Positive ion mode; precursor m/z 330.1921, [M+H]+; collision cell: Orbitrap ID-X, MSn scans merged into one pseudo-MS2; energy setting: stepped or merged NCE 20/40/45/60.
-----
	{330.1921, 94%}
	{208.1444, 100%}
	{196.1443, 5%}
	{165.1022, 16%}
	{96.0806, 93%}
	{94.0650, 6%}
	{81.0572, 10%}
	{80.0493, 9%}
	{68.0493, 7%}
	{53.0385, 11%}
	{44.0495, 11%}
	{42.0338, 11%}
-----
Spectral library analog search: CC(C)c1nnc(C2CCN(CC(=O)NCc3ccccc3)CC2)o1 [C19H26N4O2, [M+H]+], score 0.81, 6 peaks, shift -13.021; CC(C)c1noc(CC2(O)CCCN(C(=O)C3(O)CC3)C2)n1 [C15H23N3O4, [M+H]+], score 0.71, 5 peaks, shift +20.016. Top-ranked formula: C17H23N5O2. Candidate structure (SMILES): CC(C)c1nnc(C2CCN(CC(=O)Nc3cccnc3)CC2)o1.
